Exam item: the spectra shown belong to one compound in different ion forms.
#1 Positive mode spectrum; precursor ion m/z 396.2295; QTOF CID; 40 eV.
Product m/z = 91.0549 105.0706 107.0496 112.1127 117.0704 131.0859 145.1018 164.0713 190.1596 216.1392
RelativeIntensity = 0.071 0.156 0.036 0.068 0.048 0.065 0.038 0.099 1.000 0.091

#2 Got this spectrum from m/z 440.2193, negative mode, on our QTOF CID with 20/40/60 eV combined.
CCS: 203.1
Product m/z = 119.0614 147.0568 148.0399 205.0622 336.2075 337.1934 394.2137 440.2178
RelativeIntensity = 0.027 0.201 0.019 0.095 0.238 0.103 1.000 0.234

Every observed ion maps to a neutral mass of 395.2222 from 396.2295 as [M+H]+; 395.2211 from 440.2193 as [M+HCOO]-.
FORMULA: C23H29N3O3
FRAGMENTS: from the [M+HCOO]- precursor, 394.2137 C23H28N3O3-, 337.1934 C21H25N2O2-, 336.2075 C21H26N3O-, 205.0622 C10H9N2O3-, 147.0568 C8H7N2O-
SMILES: CC1(c2ccccc2)CCCN(C(=O)NCc2cccc(OCC(N)=O)c2)CC1
